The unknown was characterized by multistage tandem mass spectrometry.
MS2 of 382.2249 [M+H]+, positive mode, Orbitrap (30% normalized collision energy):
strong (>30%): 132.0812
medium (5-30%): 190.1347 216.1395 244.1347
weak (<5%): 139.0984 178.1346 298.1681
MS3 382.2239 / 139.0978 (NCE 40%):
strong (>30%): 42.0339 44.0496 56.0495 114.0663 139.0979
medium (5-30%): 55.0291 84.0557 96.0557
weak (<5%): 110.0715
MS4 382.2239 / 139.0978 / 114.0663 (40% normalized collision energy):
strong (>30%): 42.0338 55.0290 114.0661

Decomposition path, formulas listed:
C21H28N5O2+, minus C15H17NO2 gives C6H11N4+
Identify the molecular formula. C21H27N5O2. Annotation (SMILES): n1nc(C)n2c1CN(C(=O)C1Cc3ccccc3CN1C(=O)CC(C)C)CC2.
